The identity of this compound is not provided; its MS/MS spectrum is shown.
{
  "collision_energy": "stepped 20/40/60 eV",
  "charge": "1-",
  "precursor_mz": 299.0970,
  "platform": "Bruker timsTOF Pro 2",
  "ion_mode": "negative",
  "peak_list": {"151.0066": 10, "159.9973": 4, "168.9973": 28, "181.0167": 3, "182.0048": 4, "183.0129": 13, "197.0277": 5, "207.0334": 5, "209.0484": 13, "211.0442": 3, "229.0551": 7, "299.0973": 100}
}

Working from [M-H]-: M = 299.0970 + 1.0073 = 300.1043 Da.
Accurate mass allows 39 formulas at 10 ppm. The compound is C14H18ClFN2O2 (+0.6 ppm, 6 rings plus double bonds).
Product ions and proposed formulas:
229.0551 C10H11ClFN2O-, loss of C4H6O
209.0484 C10H10ClN2O-, loss of C4H7FO
207.0334 C10H8ClN2O-, loss of C4H9FO
197.0277 C9H7ClFN2-, loss of C5H10O2
183.0129 C8H5ClFN2-, loss of C6H12O2
168.9973 C7H3ClFN2-, loss of C7H14O2
151.0066 C7H4ClN2-, loss of C7H13FO2
Putative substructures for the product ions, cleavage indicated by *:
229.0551 *Nc1ccc(Cl)c(F)c1N1CCOCC1
209.0484 *Nc1ccc(Cl)c(*)c1N1CCOCC1
207.0334 *Nc1ccc(Cl)c(*)c1N1CCOCC1
Structure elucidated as CCCC(=O)Nc1ccc(Cl)c(F)c1N1CCOCC1; its formula is C14H18ClFN2O2.
